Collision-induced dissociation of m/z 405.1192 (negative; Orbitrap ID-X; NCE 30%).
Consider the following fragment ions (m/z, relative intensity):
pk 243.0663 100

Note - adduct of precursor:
[M-H]-
What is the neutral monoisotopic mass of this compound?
406.1264
Identify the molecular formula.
C20H22O9
Annotated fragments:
243.0663 C14H11O4-
Precursor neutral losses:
C6H10O5 (an anhydrohexose) to 243.0663
Which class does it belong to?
Stilbene glycosides
Structural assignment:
OCC1OC(Oc2c(O)cc(O)cc2C=Cc2ccc(O)cc2)C(O)C(O)C1O
